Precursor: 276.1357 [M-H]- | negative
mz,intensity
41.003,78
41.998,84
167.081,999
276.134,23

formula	C14H19N3O3
precursor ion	C14H18N3O3-
fragments	41.998 CNO-, 41.003 C2HO-
groups	amide
smiles	n1oc(C(=O)NC2(C(N)=O)CCCCC2)cc1C1CC1
instrument	Orbitrap ID-X
collision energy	30% (normalized)
